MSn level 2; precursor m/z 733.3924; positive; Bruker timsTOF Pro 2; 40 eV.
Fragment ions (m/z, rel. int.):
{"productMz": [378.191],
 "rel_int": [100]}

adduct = [2M+Na]+
formula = C19H25N5O2
